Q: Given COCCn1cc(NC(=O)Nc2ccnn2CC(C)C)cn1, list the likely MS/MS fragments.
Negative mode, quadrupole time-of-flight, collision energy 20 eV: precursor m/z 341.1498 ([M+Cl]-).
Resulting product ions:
mz,intensity,formula
82.0415,7,C3H4N3-
138.1034,98,C7H12N3-
305.1731,100,C14H21N6O2-
Ion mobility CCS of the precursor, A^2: 255.7
